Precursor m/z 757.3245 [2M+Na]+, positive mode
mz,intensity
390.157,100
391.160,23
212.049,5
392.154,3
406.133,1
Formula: C16H25N5O3S
Smiles: n1(C(C)C)cnc(S(=O)(=O)NC2CCCOC2c2cnn(CC)c2)c1
Instrument: Bruker timsTOF Pro 2
Collision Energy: 20/40/60 eV combined
Ccs: 268.2
